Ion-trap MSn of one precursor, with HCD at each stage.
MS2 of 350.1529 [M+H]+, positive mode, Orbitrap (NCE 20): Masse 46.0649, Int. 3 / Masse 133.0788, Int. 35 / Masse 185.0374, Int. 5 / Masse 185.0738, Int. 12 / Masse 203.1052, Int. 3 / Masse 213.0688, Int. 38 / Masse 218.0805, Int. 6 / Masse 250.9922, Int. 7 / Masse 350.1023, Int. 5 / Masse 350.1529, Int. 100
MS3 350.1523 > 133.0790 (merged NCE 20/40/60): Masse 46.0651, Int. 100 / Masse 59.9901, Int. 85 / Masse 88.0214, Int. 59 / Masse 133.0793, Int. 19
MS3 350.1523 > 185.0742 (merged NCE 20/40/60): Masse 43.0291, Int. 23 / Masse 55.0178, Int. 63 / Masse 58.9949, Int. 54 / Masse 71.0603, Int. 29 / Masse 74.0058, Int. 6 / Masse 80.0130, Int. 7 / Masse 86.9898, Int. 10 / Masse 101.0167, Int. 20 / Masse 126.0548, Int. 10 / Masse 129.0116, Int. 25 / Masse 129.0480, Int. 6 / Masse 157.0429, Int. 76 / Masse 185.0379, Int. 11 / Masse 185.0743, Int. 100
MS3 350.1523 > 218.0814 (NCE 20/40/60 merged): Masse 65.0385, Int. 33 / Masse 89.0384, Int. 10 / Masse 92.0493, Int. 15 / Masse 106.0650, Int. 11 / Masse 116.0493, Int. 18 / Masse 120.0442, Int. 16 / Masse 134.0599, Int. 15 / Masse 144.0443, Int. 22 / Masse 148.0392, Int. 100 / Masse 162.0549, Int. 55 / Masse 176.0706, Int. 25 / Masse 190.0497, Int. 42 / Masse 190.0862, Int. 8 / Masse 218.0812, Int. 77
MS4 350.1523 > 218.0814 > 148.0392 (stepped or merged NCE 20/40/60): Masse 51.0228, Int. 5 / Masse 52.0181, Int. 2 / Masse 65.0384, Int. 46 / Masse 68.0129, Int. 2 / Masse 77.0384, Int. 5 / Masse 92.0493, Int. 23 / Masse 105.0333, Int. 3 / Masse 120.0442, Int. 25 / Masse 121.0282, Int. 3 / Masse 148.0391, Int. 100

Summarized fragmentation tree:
C17H24N3O3S+ -(C12H11NO3)-> C5H13N2S+
C17H24N3O3S+ -(C9H11NO2)-> C8H13N2OS+
C17H24N3O3S+ -(C5H12N2S)-> C12H12NO3+ -(C4H6O)-> C8H6NO2+
1. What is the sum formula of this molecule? C17H23N3O3S
2. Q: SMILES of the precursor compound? CCN=C1SC(C(=O)Nc2cccc(OCC)c2)CC(=O)N1CC
